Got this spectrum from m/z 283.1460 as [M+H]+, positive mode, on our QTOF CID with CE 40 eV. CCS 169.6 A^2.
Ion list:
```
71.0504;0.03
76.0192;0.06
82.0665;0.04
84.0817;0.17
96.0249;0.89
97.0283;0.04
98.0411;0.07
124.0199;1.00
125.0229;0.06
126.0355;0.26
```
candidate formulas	C7H19FN8OS (+0.2 ppm), C9H23ClN6S (-2.2 ppm), C14H19FN2O3 (+2.7 ppm), C11H24Cl2N4 (+3.3 ppm), C8H20FN6O2P (+6.3 ppm); 24 CHNOPSFCl formulas within 10 ppm
formula	C14H19FN2O3
fragments	126.0355 C6H5FNO+; 124.0199 C6H3FNO+; 98.0411 C5H5FN+; 96.0249 C5H3FN+; 84.0817 C5H10N+
smiles	COCC1CN(C(=O)c2cncc(F)c2)CC(C)(C)O1
